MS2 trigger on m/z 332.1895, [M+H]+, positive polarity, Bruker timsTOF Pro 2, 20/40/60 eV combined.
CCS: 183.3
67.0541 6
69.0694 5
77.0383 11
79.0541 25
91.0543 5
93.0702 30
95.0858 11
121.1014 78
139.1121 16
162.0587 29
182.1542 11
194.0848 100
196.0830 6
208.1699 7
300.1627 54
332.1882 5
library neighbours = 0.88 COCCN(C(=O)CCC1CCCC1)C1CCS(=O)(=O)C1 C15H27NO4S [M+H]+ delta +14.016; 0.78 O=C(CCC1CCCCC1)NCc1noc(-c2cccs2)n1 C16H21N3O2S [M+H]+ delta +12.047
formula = C16H29NO4S
neutral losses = CH4O (methanol) to 300.1627
groups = amide, sulfone, methoxy
smiles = COCCN(C(=O)CCC1CCCCC1)C1CCS(=O)(=O)C1
